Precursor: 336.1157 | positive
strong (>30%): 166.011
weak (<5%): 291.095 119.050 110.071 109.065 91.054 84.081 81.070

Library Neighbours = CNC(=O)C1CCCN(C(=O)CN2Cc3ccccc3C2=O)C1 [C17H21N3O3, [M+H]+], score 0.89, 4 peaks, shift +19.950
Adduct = [M+H]+
Formula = C16H15F2N3O3
Fragments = 291.095 C15H13F2N2O2+, 166.011 C8H2F2NO+
Neutral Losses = CH3NO (formamide (or NH3 + CO)) to 291.095
Groups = amide; nitrile; benzene ring; pyrrolidine; aryl fluoride
Smiles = N#Cc1cc(F)c(C(=O)N2CC3COCCC3(C(N)=O)C2)c(F)c1
Instrument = Bruker timsTOF Pro 2
Collision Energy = 40 eV
Ccs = 173.9
